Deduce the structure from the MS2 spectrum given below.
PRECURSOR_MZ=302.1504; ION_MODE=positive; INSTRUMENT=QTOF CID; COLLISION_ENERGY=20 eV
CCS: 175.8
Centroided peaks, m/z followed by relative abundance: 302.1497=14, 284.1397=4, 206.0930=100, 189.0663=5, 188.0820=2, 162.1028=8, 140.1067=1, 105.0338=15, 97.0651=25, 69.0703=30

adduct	[M+H]+
neutral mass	301.1426
formula	C16H19N3O3
rdbe	9
groups	amide, benzene ring
smiles	O=C(NCCOc1nnc(-c2ccccc2)o1)C1CCCC1
